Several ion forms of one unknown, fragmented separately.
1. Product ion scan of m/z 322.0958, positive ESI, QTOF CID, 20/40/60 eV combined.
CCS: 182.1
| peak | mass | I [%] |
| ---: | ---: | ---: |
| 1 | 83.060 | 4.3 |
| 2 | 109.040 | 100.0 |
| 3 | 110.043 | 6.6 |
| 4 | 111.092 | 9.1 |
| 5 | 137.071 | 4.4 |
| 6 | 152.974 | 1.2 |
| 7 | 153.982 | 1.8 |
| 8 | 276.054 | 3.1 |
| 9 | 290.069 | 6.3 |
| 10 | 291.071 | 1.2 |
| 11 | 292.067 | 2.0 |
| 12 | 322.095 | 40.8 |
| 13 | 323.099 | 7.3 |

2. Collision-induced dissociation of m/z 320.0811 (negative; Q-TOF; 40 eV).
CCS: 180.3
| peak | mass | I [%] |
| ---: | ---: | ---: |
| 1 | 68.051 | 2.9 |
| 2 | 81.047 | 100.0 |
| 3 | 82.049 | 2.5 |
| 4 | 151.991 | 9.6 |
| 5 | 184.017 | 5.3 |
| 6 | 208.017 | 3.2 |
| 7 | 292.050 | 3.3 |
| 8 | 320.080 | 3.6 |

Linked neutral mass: 321.0885 from 322.0958 as [M+H]+, 321.0884 from 320.0811 as [M-H]-
1. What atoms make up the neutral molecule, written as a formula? C15H16ClN3O3
2. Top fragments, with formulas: from the [M+H]+ precursor, 290.069 C14H13ClN3O2+, 137.071 C7H9N2O+, 111.092 C6H11N2+, 109.040 C5H5N2O+, 83.060 C4H7N2+
3. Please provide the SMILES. n1c(C)cc(C(=O)Nc2cc(Cl)cc(C(=O)OC)c2)n1CC
